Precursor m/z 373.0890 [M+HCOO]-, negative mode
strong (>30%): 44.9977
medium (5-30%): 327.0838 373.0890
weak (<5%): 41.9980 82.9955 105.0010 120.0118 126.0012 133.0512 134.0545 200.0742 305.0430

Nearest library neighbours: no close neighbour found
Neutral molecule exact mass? 328.0915
Formulas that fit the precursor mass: C14H20N2O3S2 (-2.2 ppm), C22H13FO2 (+2.6 ppm), C14H14F6O2 (+3.0 ppm), C14H17F5OS (-3.7 ppm), C11H21O9P (-4.6 ppm); 35 CHNOPSFCl formulas within 5 ppm
From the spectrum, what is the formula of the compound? C14H20N2O3S2
Peak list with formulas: 327.0838 C14H19N2O3S2-, 120.0118 C3H6NO2S-, 82.9955 C4H3S-
Which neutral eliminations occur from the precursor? CH2O2 (formic acid from the adduct) to 327.0838
Suggested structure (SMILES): O=C(NCC1CCN(S(=O)(=O)C2CC2)CC1)c1ccsc1
Instrument: Orbitrap ID-X
CE: NCE 15/20/60 merged
